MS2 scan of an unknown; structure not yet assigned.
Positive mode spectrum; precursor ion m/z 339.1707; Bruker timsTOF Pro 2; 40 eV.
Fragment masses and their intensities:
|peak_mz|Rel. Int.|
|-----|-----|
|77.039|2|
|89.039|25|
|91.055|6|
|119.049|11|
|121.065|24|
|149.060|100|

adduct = [M+H]+
formula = C20H22N2O3
smiles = COCc1cccc(C(=O)N(C)C2CCN(c3ccccc3)C2=O)c1
